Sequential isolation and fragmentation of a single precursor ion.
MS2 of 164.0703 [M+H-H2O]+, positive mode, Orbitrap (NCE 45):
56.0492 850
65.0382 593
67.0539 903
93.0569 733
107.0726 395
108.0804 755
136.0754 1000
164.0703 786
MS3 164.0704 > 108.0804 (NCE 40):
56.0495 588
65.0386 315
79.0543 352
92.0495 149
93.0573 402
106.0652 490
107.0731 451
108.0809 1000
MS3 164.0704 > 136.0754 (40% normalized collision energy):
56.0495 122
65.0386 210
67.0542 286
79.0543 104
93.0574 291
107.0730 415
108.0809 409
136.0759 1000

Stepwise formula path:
C9H10NO2+ -(C2O2)-> C7H10N+
C9H10NO2+ -(CO)-> C8H10NO+
Formula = C9H11NO3
Smiles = CC1CCc2onc(C(=O)O)c2C1
